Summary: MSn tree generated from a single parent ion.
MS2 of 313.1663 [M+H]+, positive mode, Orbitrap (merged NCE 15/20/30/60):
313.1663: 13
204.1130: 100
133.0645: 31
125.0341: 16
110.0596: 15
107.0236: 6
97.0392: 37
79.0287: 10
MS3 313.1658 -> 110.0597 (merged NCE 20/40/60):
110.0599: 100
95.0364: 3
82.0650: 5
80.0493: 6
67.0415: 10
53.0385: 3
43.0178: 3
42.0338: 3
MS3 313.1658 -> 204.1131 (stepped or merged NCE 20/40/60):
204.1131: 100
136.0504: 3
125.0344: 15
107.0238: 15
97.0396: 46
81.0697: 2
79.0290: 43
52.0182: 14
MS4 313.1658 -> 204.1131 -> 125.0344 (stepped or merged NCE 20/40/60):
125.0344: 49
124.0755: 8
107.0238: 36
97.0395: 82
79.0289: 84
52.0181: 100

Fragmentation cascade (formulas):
C17H21N4O2+ -(C11H13N3O)-> C6H8NO+
C17H21N4O2+ -(C6H7NO)-> C11H14N3O+
Formula: C17H20N4O2
Structure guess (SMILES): Cc1cnccc1OCC1CCN(C(=O)c2cnccn2)CC1
